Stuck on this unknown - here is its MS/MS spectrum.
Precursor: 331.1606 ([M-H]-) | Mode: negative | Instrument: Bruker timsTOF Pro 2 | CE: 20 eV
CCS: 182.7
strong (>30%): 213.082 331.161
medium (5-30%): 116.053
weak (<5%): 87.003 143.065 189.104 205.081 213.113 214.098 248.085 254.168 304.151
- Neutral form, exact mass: 332.1671
- What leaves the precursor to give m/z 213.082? C9H10
- what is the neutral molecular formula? C17H24N4OS
- What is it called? 3-[(5-tert-butyl-1,3,4-thiadiazol-2-yl)methyl]-1-[2-(2-methylphenyl)ethyl]urea
- Canonical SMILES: Cc1ccccc1CCNC(=O)NCc1nnc(C(C)(C)C)s1
